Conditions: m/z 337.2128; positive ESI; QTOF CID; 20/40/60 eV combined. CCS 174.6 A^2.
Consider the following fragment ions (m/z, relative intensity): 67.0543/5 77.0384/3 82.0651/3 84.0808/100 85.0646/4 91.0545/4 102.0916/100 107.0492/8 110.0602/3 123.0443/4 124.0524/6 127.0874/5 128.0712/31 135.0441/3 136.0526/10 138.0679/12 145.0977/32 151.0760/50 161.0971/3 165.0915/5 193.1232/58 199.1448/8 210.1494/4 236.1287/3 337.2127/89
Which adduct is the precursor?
[M+H]+
The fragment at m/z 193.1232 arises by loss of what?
C6H12N2O2
Q: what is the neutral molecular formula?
C18H28N2O4
Suggested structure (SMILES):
COc1ccc(C(C)(C)CNC(=O)N2CCCC(O)C2)cc1OC
